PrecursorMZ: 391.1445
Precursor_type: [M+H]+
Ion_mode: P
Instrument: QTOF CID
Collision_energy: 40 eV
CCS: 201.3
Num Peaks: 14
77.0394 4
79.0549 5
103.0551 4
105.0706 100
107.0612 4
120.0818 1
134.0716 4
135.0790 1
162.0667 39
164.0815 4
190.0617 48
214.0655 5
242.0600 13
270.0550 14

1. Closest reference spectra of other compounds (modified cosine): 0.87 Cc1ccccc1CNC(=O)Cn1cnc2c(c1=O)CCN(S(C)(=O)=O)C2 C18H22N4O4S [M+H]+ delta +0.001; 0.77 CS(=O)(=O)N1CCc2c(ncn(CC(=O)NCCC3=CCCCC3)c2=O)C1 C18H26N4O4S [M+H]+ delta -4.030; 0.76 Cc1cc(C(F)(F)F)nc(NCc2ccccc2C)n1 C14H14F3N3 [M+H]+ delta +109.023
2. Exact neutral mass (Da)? 390.1362
3. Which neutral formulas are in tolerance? C18H22N4O4S (+2.7 ppm), C10H18F4N8O4 (-3.8 ppm), C16H27ClF3O3P (+8.7 ppm), C23H19F5 (-8.9 ppm); 137 CHNOPSFCl formulas within 10 ppm
4. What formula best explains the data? C18H22N4O4S
5. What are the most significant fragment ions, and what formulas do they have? 190.0617 C9H8N3O2+, 164.0815 C8H10N3O+, 162.0667 C8H8N3O+, 134.0716 C7H8N3+, 105.0706 C8H9+, 103.0551 C8H7+, 79.0549 C6H7+, 77.0394 C6H5+
6. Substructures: amide, sulfonamide, benzene ring, pyrimidine
7. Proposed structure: Cc1ccc(CNC(=O)Cn2cnc3c(c2=O)CCN(S(C)(=O)=O)C3)cc1
